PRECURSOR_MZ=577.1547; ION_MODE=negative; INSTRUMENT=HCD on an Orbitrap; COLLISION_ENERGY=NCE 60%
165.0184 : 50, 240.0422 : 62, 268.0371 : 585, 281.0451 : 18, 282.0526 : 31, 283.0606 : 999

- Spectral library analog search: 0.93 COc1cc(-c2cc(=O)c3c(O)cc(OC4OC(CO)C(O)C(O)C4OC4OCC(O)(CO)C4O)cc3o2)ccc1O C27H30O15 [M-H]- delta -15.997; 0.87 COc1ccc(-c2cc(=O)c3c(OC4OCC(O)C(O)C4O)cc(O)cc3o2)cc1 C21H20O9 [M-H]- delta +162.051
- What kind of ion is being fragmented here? [M-H]-
- Monoisotopic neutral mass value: 578.1636
- Anyone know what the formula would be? C27H30O14
- What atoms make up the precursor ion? C27H29O14-
- Annotate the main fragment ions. 283.0606 C16H11O5-; 268.0371 C15H8O5-; 240.0422 C14H8O4-
- Which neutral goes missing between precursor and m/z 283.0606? C11H18O9
- Predicted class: Phenylpropanoids and polyketides / Flavonoids
- Which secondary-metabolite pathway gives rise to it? Shikimates and Phenylpropanoids > Flavonoids
- What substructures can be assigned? phenol; alcohol; methoxy; glycoside; benzene ring
- Structure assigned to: Yuankanin
- Structure, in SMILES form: o1c(-c2ccc(O)cc2)cc(=O)c2c(OC3OC(COC4OCC(O)C(O)C4O)C(O)C(O)C3O)cc(OC)cc12
